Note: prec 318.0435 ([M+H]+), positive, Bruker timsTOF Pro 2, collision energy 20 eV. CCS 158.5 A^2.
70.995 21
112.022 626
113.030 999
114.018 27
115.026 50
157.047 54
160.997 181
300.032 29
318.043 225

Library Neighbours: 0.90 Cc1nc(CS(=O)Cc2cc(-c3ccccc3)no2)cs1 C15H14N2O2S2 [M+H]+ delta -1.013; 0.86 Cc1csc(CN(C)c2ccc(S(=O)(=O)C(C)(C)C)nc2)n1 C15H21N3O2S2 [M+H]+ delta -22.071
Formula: C13H13F2NO2S2
Rdbe: 7
Smiles: Cc1nc(CS(=O)Cc2cccc(OC(F)F)c2)cs1
